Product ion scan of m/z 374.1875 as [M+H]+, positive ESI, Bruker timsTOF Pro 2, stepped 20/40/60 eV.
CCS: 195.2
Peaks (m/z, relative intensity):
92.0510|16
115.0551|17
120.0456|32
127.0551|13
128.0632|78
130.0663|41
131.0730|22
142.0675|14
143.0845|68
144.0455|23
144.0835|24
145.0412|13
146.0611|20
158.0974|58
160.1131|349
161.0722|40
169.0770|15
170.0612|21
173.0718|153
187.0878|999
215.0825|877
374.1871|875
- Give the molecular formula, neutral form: C23H23N3O2
- Inferred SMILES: O=C(CCCc1nc2ccccc2c(=O)[nH]1)N1Cc2ccccc2C2(CC2)C1
